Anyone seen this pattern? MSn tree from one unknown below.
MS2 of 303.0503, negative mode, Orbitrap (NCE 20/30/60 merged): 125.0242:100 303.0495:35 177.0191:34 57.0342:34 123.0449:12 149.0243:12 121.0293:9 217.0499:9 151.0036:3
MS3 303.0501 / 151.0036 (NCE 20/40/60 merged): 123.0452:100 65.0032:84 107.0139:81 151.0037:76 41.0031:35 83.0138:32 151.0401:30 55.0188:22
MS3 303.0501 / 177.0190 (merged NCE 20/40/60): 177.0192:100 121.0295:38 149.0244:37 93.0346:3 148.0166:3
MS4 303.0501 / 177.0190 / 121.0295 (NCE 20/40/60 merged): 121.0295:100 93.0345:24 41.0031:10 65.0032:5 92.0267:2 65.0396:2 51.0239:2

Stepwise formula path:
C15H11O7-, minus C8H8O3 gives C7H3O4-
C15H11O7-, minus C6H6O3 gives C9H5O4-, minus C2O2 gives C7H5O2-
Adduct	[M-H]-
Formula	C15H12O7
Np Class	Shikimates and Phenylpropanoids; Flavonoids; Dihydroflavonols
Smiles	O=C1c2c(O)cc(O)cc2OC(c2c(O)cccc2O)C1O
Main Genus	Scutellaria
